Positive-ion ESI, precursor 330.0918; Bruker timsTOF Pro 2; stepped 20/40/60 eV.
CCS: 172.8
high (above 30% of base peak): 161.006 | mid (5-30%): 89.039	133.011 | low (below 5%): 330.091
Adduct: [M+H]+
Candidate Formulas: C13H16FN3O4S (-0.1 ppm), C16H15N3O3S (+3.4 ppm), C11H19ClF2N3O2P (-8.0 ppm), C13H17ClFN5S (-9.7 ppm); 71 CHNOPSFCl formulas within 10 ppm
Formula: C16H15N3O3S
Fragments: 161.006 C9H5OS+, 133.011 C8H5S+
Groups: amide, alcohol, benzene ring, pyrrolidine, thiophene
Smiles: Cc1noc(C2CC(O)CN2C(=O)c2csc3ccccc23)n1
